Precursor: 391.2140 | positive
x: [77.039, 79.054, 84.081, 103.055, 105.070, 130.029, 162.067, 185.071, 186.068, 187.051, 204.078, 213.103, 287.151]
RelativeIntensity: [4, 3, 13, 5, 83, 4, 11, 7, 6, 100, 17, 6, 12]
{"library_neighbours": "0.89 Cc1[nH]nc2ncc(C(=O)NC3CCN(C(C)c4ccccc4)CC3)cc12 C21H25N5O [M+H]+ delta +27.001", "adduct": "[M+H]+", "candidate_formulas": "C23H26N4O2 (+2.9 ppm), C20H27F5N2 (-7.0 ppm), C28H26N2 (-7.4 ppm), C21H25F3N4 (+9.2 ppm); 76 CHNOPSFCl formulas within 10 ppm", "formula": "C23H26N4O2", "diagnostic_ions": "84.081 = tetrahydropyridinium (piperidine type), 77.039 = phenyl", "smiles": "Cc1nnc(-c2ccccc2C(=O)NC2CCN(C(C)c3ccccc3)CC2)o1", "instrument": "Bruker timsTOF Pro 2", "collision_energy": "40 eV", "ccs": "192.5"}
